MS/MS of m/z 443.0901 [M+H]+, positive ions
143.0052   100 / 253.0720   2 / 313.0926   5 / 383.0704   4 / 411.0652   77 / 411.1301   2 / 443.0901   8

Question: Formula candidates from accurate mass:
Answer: C15H17ClFN8O3P (-1.3 ppm), C11H24FN2O11PS (+1.3 ppm), C12H23ClF3N4O4PS (+2.3 ppm), C17H11F5N6O3 (+3.5 ppm), C21H16ClFN4O4 (-3.6 ppm); 172 CHNOPSFCl formulas within 5 ppm
Question: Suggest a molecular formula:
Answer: C21H16ClFN4O4
Question: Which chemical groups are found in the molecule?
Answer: ester, methoxy, benzene ring, aryl fluoride, aryl chloride
Question: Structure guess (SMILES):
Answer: COC(=O)c1cccc(-n2ccn3c(=O)n(Cc4c(F)cccc4Cl)nc3c2=O)c1C
Question: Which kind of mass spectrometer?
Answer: Orbitrap ID-X
Question: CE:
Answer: NCE 30%
